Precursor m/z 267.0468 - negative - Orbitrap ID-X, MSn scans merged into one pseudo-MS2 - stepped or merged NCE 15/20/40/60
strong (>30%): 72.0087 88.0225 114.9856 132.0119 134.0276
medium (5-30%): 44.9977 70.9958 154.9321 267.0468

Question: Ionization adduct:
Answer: [M-H]-
Question: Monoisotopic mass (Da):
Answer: 268.0551
Question: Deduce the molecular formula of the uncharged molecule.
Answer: C8H16N2O4S2
Question: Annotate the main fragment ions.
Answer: 134.0276 C4H8NO2S-; 132.0119 C4H6NO2S-; 114.9856 C4H3O2S-; 88.0225 C3H6NS-; 72.0087 C2H2NO2-
Question: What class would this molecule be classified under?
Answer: Organic acids and derivatives > Carboxylic acids and derivatives > Amino acids, peptides, and analogues
Question: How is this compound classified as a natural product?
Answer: Amino acids and Peptides > Small peptides > Aminoacids
Question: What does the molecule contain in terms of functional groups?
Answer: carboxylic acid; primary amine
Question: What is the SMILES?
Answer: NC(CCSSCCC(N)C(=O)O)C(=O)O
Question: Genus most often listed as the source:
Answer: Homo
